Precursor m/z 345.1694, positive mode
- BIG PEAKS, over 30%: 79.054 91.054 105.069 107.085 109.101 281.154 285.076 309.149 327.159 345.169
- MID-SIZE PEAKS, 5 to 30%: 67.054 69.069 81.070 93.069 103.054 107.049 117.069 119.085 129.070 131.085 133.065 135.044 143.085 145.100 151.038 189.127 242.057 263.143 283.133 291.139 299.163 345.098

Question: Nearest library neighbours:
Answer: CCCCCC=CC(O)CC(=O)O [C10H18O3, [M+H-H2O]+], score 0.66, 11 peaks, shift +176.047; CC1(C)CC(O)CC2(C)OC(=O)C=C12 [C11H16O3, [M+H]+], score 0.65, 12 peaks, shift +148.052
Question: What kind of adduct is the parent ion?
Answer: [M+H-H2O]+
Question: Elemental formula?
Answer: C20H26O6
Question: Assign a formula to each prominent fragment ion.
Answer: 327.159 C20H23O4+, 309.149 C20H21O3+, 109.101 C8H13+, 105.069 C8H9+, 79.054 C6H7+
Question: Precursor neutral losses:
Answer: H2O (water) to 327.159, H4O2 (two waters) to 309.149
Question: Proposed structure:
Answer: C=C1C(=O)C23C(=O)OC4CCC(C)(C)C5C(O)OCC45C2CCC1C3O
Question: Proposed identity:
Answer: Enmein, 13-deoxy-19-hydroxy-, (19R)-
Question: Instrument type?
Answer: Orbitrap ID-X
Question: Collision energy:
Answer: NCE 15/20/30/60 merged
